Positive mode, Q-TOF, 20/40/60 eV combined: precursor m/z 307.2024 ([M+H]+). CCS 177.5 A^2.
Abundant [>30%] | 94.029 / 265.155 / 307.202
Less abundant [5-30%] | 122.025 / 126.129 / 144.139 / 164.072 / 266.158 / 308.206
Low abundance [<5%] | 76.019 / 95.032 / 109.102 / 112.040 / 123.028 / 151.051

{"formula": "C17H26N2O3", "smiles": "N1(C(=O)c2ccc(OC(C)C)cn2)CCCC(CCO)CC1"}
